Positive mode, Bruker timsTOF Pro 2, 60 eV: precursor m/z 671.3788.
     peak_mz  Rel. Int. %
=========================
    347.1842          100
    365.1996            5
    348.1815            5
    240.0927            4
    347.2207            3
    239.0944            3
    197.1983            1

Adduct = [2M+Na]+
Formula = C19H24N4O
Fragments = 347.1842 C19H24N4NaO+; 239.0944 C13H11N4O+
Smiles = CCn1ncc2cc(C(=O)N3CC4(CCC4)C3C3CC3)c(C)nc21
Name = 1-cyclopropyl-2-{1-ethyl-6-methyl-1H-pyrazolo[3,4-b]pyridine-5-carbonyl}-2-azaspiro[3.3]heptane
